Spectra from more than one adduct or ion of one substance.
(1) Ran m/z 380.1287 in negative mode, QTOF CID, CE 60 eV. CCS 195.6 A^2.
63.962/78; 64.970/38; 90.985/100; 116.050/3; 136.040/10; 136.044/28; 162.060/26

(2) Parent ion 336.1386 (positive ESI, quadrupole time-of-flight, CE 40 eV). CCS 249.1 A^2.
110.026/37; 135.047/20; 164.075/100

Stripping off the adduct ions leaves 335.1305 from 380.1287 as [M+HCOO]-, 335.1313 from 336.1386 as [M+H]+.
Q: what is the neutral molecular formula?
C16H21N3O3S
For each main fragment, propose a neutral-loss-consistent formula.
from the [M+H]+ precursor, 164.075 C6H14NO2S+; 135.047 C5H11O2S+
Give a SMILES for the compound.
CC1CCS(=O)(=O)CCN1C(=O)NCCc1cccc(C#N)c1
Best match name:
N-[2-(3-cyanophenyl)ethyl]-5-methyl-1,1-dioxo-1lambda6,4-thiazepane-4-carboxamide
